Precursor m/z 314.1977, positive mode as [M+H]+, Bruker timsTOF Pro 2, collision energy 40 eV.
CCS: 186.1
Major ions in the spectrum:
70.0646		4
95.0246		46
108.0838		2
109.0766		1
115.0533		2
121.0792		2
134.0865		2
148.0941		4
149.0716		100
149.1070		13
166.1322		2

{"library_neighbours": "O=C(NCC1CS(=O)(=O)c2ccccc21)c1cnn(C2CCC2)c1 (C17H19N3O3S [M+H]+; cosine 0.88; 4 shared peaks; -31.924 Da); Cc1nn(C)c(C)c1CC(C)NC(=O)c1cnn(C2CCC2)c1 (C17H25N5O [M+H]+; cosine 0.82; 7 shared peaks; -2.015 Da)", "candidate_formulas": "C17H23N5O (+0.5 ppm), C13H28FNO6 (+1.1 ppm), C14H24FN5O2 (-3.1 ppm), C14H29F2NO2S (+5.5 ppm); 18 CHNOPSFCl formulas within 10 ppm", "formula": "C17H23N5O", "precursor_ion": "C17H24N5O+", "diagnostic_ions": "70.0646 = pyrrolinium (proline/pyrrolidine immonium)", "smiles": "Cc1nn(C)cc1C1CCCN1C(=O)c1cnn(C2CCC2)c1"}
